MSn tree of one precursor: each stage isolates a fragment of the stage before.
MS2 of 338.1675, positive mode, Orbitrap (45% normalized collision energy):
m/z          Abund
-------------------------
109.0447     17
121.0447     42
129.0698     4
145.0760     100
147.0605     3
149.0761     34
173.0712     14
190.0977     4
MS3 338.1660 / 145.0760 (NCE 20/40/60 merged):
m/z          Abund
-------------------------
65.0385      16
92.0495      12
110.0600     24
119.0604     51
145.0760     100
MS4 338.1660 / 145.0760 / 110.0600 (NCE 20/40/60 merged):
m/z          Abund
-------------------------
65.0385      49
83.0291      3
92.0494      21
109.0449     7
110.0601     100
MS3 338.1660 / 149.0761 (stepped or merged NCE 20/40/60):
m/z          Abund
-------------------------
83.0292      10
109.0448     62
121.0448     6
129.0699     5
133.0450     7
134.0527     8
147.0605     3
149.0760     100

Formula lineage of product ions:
C20H21FN3O+, minus C11H12FNO gives C9H9N2+
C20H21FN3O+, minus C10H11N3O gives C10H10F+
adduct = [M+H]+
formula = C20H20FN3O
smiles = Cc1cccn2c(CC(=O)NCC3(c4ccc(F)cc4)CC3)cnc12
